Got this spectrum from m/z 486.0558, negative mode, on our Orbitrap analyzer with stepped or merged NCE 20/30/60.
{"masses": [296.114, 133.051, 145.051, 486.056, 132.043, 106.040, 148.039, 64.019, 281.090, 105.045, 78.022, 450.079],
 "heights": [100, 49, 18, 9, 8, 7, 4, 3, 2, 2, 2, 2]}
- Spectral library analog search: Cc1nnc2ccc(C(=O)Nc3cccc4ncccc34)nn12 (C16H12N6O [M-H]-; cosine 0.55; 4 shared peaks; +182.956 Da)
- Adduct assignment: [M-H]-
- Anyone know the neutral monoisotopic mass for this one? 487.0637
- Candidate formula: C22H19Cl2N5O2S
- how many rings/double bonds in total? 15
- Any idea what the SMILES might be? COc1ccc(C(=O)NCCc2nnc3ccc(SCc4ccc(Cl)cc4Cl)nn23)cc1
